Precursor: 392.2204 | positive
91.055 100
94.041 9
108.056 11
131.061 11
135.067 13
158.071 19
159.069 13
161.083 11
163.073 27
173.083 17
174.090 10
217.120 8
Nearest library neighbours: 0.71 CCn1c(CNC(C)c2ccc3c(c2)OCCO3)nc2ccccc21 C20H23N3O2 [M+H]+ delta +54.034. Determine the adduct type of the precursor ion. [M+H]+. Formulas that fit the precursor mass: C21H25N7O (+2.7 ppm), C19H35FNO2PS (+5.4 ppm), C12H28F3N7O4 (-6.0 ppm), C15H30ClN7O3 (+8.3 ppm); 56 CHNOPSFCl formulas within 10 ppm. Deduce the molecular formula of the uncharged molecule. C21H25N7O. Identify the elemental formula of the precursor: C21H26N7O+. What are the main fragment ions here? 217.120 C10H13N6+; 174.090 C11H12NO+; 163.073 C6H7N6+; 91.055 C7H7+. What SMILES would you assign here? N1(c2ncnc3c2nnn3C)CCC(C(=O)N(Cc2ccccc2)C2CC2)CC1. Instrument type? Bruker timsTOF Pro 2. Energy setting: 60 eV. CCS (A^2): 184.2.
